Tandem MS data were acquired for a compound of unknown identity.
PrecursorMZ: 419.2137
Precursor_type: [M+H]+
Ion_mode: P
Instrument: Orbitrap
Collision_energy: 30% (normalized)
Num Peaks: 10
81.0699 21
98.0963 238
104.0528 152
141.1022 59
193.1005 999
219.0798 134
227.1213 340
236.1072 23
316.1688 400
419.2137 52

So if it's [M+H]+, the molecule itself is 419.2137 - 1.0073 = 418.2064 Da.
Formula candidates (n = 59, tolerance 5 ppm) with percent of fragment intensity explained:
C16H36FN2O5PS -0.6 ppm, 85%
C18H34N4O3S2 -1.9 ppm, 99%
C16H28F2N8OS -2.5 ppm, 99%
Coverage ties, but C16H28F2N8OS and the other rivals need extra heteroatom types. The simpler C18H34N4O3S2 is right (-1.9 ppm; RDBE 4).
Main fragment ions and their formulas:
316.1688 C14H26N3O3S+, loss of C4H9NS
227.1213 C11H19N2OS+, loss of C7H16N2O2S
219.0798 C8H15N2O3S+, loss of C10H20N2S
193.1005 C7H17N2O2S+, loss of C11H18N2OS
141.1022 C7H13N2O+, loss of C11H22N2O2S2
104.0528 C4H10NS+, loss of C14H25N3O3S
98.0963 C6H12N+, loss of C12H23N3O3S2
This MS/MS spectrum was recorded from CS(=O)(=O)NCC1CCCCN1C(=O)NCC1(N2CCSCC2)CCCC1, which has the formula C18H34N4O3S2.
